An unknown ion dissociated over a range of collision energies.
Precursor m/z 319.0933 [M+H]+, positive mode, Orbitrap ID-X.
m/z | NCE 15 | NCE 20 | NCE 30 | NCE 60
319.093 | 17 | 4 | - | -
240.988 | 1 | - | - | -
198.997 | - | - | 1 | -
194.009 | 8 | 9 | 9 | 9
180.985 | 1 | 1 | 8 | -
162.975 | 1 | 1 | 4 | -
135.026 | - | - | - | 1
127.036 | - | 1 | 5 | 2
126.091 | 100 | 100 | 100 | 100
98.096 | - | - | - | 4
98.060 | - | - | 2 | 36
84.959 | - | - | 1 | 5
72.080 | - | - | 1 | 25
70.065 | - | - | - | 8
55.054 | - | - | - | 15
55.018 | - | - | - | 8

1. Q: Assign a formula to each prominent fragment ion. 126.091 C7H12NO+; 98.060 C5H8NO+; 72.080 C4H10N+; 55.054 C4H7+
2. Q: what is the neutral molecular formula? C16H18N2OS2
3. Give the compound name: 3-oxo-3-(1-pyrrolidinyl)propyl 4-phenyl-1,3-thiazol-2-yl sulfide
4. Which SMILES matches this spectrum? O=C(CCSc1nc(-c2ccccc2)cs1)N1CCCC1
